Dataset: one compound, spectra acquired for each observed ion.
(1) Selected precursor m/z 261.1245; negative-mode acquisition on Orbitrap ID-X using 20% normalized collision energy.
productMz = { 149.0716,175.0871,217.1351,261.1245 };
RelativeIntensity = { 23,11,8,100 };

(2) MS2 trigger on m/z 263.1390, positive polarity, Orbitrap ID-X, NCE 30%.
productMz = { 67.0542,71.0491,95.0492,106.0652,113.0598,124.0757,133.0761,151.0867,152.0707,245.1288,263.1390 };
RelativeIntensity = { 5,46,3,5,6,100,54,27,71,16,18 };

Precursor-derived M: 262.1318 from 261.1245 as [M-H]-, 262.1317 from 263.1390 as [M+H]+.
FORMULA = C14H18N2O3
FRAGMENTS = from the [M+H]+ precursor, 245.1288 C14H17N2O2+; 151.0867 C8H11N2O+; 133.0761 C8H9N2+; 124.0757 C7H10NO+; 71.0491 C4H7O+
SMILES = Cc1cc(C)nc(C(=O)NC2CC(CC(=O)O)C2)c1
